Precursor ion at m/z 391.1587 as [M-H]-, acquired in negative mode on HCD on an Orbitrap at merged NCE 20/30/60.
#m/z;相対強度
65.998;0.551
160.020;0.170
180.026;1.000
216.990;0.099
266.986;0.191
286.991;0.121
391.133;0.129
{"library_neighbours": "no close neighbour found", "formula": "C19H22F2N4O3", "precursor_ion": "C19H21F2N4O3-", "fragments": "65.998 C3NO-", "smiles": "CC(C)C(=O)N1CCN(C(=O)NCc2cc(-c3ccc(F)cc3F)on2)CC1"}
